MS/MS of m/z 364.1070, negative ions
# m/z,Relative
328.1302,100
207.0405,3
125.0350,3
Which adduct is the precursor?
[M+Cl]-
Possible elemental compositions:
C17H19N3O4 (+0.1 ppm), C10H25ClN5O3P (-2.3 ppm), C14H20FN3O5 (-3.3 ppm), C10H16FN9O3 (+4.8 ppm); 25 CHNOPSFCl formulas within 5 ppm
So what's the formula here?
C17H19N3O4
Q: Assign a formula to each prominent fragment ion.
328.1302 C17H18N3O4-; 207.0405 C9H7N2O4-
Number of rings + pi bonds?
10
Q: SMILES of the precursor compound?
Cc1ccc(NC(=O)CCC(=O)NNC(=O)c2ccco2)c(C)c1
MS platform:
Orbitrap ID-X
Collision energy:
NCE 15%
